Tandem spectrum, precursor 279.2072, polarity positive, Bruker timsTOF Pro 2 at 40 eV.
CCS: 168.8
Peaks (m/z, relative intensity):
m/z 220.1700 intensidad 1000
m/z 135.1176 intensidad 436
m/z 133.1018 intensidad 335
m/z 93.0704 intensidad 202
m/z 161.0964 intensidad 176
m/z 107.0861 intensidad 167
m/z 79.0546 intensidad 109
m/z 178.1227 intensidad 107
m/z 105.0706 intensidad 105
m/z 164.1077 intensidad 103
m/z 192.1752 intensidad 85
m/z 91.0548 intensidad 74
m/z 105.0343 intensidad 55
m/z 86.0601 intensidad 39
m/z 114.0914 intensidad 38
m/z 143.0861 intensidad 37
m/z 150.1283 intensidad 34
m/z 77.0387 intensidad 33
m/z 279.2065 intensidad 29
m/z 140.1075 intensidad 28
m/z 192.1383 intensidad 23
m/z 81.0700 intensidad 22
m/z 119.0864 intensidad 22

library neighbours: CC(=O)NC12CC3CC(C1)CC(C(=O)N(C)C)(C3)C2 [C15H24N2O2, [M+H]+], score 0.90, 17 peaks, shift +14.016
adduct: [M+H]+
neutral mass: 278.1994
candidate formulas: C16H26N2O2 (+1.8 ppm), C13H27FN2O3 (-2.3 ppm), C11H27ClN6 (+4.9 ppm); 7 CHNOPSFCl formulas within 10 ppm
formula: C16H26N2O2
fragments: 220.1700 C14H22NO+, 192.1752 C13H22N+, 178.1227 C11H16NO+, 164.1077 C10H14NO+, 161.0964 C11H13O+, 135.1176 C10H15+, 133.1018 C10H13+, 86.0601 C4H8NO+
groups: amide
smiles: CCCNC(=O)C12CC3CC(CC(NC(C)=O)(C3)C1)C2
name: 3-acetamido-N-propyladamantane-1-carboxamide
